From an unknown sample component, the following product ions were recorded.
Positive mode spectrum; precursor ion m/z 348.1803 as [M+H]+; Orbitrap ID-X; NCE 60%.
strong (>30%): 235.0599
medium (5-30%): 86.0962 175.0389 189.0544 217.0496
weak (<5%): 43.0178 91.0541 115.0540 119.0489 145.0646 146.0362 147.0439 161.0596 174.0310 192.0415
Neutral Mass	347.1733
Precursor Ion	C19H26NO5+
Fragments	235.0599 C12H11O5+; 189.0544 C11H9O3+; 175.0389 C10H7O3+
Formula	C19H25NO5
Rdbe	8
Groups	ester; phenol; methoxy; tertiary amine; benzene ring; piperidine; furan
Name	ethyl 4-hydroxy-5-methoxy-2-methyl-7-(1-piperidinylmethyl)-1-benzofuran-3-carboxylate
Smiles	CCOC(=O)c1c(C)oc2c(CN3CCCCC3)cc(OC)c(O)c12
